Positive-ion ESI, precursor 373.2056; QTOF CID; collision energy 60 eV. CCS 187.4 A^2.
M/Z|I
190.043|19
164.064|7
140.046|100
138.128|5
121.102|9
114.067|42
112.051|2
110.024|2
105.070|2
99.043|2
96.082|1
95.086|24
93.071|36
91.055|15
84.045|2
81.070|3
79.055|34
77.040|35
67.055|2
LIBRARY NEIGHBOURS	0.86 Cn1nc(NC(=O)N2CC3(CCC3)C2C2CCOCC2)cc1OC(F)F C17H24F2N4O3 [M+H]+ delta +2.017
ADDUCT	[M+H]+
NEUTRAL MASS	372.1973
CANDIDATE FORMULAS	C17H26F2N4O3 (+2.8 ppm), C11H29ClN8O4 (-4.6 ppm), C12H27ClF2N8O (+5.1 ppm), C10H29FN10S2 (-5.1 ppm); 60 CHNOPSFCl formulas within 10 ppm
FORMULA	C17H26F2N4O3
FRAGMENTS	190.043 C6H6F2N3O2+; 164.064 C5H8F2N3O+; 138.128 C9H16N+; 114.067 C4H8N3O+; 95.086 C7H11+
GROUPS	urea, pyrazole
SMILES	CCOC1CC(NC(=O)Nc2cc(OC(F)F)n(C)n2)C12CCCCC2
